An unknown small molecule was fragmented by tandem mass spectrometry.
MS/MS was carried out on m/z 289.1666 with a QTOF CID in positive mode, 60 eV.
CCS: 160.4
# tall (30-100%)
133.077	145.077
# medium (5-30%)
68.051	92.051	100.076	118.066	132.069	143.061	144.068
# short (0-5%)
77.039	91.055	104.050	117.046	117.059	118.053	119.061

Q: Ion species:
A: [M+H]+
Q: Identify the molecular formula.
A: C15H20N4O2
Q: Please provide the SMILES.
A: COC1CC(C(N)=O)N(Cc2cnc3c(C)cccn23)C1
